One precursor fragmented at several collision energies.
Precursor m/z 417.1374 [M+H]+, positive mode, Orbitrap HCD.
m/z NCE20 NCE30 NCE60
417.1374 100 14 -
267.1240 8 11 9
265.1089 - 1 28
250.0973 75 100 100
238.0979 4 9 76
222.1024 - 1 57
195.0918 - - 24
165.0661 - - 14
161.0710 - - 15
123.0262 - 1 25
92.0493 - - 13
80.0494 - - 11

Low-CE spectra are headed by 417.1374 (C23H21N4O2S+); high-CE spectra are headed by 250.0973 (C15H12N3O+).
Q: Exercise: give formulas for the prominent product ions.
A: 267.1240 C15H15N4O+; 265.1089 C15H13N4O+; 250.0973 C15H12N3O+; 238.0979 C14H12N3O+; 222.1024 C14H12N3+; 123.0262 C7H7S+; 80.0494 C5H6N+
Q: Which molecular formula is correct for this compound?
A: C23H20N4O2S
Q: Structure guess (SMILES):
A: O=C(CSc1ccccc1)N1CCc2nc3cc(-c4ccccc4)[nH]n3c(=O)c2C1
